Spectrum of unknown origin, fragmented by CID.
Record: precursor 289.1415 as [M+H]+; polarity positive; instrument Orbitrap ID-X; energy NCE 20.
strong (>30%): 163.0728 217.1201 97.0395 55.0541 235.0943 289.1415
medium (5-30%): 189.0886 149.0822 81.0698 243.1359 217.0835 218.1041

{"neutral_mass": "288.1335", "precursor_ion": "C13H17N6O2+", "formula": "C13H16N6O2", "smiles": "CC(OCC1CC1)C(=O)Nc1ncnn1-c1ncccn1"}
